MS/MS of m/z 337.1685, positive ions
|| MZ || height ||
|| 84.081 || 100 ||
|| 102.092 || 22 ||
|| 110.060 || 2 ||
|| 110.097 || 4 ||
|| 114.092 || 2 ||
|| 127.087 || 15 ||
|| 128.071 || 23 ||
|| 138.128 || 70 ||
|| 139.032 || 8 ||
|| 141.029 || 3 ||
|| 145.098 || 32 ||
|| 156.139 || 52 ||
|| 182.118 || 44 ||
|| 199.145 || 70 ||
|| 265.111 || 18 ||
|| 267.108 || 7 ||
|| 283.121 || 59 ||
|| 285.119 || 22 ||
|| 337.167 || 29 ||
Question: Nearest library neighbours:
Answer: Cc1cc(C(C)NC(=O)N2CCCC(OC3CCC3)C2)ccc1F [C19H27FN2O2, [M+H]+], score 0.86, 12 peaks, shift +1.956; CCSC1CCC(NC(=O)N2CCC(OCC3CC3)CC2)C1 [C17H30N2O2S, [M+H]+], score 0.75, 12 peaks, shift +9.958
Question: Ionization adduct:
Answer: [M+H]+
Question: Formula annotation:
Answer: C18H25ClN2O2
Question: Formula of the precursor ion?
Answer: C18H26ClN2O2+
Question: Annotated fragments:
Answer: 283.121 C14H20ClN2O2+, 199.145 C10H19N2O2+, 156.139 C9H18NO+, 138.128 C9H16N+, 84.081 C5H10N+
Question: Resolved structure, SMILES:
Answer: CC(NC(=O)N1CCC(OCC2CC2)CC1)c1cccc(Cl)c1
Question: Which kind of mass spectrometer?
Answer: Bruker timsTOF Pro 2
Question: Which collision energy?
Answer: 20 eV
Question: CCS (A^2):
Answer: 186.8
